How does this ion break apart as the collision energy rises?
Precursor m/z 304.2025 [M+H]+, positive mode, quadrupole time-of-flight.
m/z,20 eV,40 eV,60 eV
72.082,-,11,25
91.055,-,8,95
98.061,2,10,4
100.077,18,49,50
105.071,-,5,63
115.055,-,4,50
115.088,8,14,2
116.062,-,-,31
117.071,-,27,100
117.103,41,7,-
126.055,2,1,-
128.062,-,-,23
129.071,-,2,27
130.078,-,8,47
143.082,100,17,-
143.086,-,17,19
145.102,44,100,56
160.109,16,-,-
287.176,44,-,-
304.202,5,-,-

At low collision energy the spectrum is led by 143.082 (C6H11N2O2+); at high energy, 117.071 (C9H9+) takes over.
Neutral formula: C17H25N3O2
Resolved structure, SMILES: CC(C)(CNC(=O)NC1CCCCc2ccccc21)C(N)=O
